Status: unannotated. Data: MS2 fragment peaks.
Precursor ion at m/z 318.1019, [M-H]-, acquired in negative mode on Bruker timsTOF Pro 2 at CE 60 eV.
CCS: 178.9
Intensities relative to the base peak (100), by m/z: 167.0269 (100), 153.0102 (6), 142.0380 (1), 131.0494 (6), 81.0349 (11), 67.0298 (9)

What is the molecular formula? C16H18ClN3O2. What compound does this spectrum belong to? 6-chloro-N-[3-(1H-imidazol-1-yl)propyl]-3,4-dihydro-2H-1-benzopyran-3-carboxamide. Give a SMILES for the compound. O=C(NCCCn1ccnc1)C1COc2ccc(Cl)cc2C1.
